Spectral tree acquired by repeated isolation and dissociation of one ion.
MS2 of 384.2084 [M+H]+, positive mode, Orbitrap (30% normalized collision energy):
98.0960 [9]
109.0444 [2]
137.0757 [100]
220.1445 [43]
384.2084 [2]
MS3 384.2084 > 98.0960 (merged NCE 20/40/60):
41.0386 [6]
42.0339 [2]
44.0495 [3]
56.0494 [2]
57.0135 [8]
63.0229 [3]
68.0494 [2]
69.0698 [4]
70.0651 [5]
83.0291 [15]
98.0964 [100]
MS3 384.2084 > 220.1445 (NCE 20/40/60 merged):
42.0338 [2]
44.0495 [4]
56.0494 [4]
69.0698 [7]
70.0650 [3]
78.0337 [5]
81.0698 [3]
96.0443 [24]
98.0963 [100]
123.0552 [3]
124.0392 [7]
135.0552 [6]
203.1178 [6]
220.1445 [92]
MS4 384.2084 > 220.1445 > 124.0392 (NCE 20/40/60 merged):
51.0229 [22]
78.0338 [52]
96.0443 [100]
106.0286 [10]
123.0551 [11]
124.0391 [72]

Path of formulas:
C22H27FN3O2+ -(C16H15FN2O2)-> C6H12N+
C22H27FN3O2+ -(C10H9FO)-> C12H18N3O+
{"formula": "C22H26FN3O2", "smiles": "CC(C)(C(=O)N1CCC(CNC(=O)c2ccccn2)CC1)c1ccc(F)cc1"}
